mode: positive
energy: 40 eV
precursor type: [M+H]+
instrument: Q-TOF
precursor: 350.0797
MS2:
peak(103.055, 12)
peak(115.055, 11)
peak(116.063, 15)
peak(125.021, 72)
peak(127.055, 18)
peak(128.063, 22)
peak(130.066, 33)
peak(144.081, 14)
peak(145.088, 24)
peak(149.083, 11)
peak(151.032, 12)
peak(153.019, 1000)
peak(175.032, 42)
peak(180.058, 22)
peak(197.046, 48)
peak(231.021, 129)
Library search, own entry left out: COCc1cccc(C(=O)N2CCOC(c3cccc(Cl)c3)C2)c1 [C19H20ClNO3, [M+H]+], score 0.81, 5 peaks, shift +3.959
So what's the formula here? C17H16ClNO5
SMILES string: COC(=O)c1ccc(C(=O)N2CCOC(c3cccc(Cl)c3)C2)o1
